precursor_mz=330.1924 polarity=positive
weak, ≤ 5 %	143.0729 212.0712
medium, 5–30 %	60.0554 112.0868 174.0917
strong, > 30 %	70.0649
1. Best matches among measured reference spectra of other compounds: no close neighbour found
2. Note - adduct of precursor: [M+H]+
3. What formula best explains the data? C17H23N5O2
4. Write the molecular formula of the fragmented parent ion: C17H24N5O2+
5. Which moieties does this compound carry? amide; methoxy; primary amine; guanidine; benzene ring
6. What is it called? H-Arg-4MbetaNA
7. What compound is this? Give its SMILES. COc1cc(NC(=O)C(N)CCCN=C(N)N)cc2ccccc12
8. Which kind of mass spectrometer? Orbitrap ID-X
9. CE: 60% (normalized)
